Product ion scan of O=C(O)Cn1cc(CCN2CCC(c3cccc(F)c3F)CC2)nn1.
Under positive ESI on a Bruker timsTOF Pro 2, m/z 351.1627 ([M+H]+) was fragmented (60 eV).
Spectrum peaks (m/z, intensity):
| Ion m/z | Intensity | Ion |
| :-: | :-: | :-: |
| 70.066 | 109 | C4H8N+ |
| 80.050 | 80 |  |
| 82.066 | 53 | C5H8N+ |
| 109.077 | 55 |  |
| 119.030 | 41 |  |
| 127.036 | 1000 | C7H5F2+ |
| 139.036 | 229 | C8H5F2+ |
| 146.053 | 56 |  |
| 147.061 | 198 | C10H8F+ |
| 151.036 | 39 | C9H5F2+ |
| 152.044 | 118 | C6H6N3O2+ |
| 165.052 | 75 | C10H7F2+ |
| 167.067 | 375 | C10H9F2+ |
| 210.110 | 120 | C12H14F2N+ |
CCS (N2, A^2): 186.1
